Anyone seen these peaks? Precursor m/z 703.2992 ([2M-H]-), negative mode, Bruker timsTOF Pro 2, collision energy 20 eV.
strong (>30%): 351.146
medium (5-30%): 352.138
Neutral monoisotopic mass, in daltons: 352.1535. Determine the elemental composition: C19H20N4O3. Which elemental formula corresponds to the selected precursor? C38H39N8O6-. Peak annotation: 351.146 C19H19N4O3-.
